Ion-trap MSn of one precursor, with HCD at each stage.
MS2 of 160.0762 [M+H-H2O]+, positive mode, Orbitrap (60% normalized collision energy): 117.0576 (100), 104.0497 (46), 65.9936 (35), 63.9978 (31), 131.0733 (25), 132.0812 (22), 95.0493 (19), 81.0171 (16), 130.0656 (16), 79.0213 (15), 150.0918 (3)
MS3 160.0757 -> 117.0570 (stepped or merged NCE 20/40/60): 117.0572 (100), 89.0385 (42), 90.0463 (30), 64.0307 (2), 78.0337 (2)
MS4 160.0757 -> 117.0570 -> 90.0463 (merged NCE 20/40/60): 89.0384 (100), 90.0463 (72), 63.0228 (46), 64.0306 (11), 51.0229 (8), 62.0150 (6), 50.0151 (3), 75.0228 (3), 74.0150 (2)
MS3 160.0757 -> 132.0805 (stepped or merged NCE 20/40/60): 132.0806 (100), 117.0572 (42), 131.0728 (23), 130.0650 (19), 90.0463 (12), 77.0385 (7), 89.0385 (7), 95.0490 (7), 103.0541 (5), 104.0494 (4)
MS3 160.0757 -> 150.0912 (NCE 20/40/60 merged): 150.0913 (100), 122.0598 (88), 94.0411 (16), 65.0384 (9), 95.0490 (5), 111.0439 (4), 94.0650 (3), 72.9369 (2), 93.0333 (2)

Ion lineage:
C10H10NO+ -(C2H3O)-> C8H7N+ -(CHN)-> C7H6+
C10H10NO+ -(CO)-> C9H10N+
{"formula": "C10H11NO2", "smiles": "O=C(O)c1ccc2c(c1)CCCN2"}
